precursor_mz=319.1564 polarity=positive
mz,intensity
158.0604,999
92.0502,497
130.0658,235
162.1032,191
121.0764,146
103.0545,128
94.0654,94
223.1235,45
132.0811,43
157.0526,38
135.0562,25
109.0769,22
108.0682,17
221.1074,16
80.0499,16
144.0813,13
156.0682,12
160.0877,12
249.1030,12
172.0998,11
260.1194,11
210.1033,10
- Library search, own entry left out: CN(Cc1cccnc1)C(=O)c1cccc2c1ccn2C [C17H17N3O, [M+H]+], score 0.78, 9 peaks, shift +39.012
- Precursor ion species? [M+H]+
- what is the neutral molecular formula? C19H18N4O
- Present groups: amide, nitrile, benzene ring, pyridine, indole
- SMILES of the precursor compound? Cc1ccc2cc(C(=O)N(CCC#N)Cc3cccnc3)[nH]c2c1
- Instrument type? Bruker timsTOF Pro 2
- Which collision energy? 40 eV
- Collision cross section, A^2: 181.8
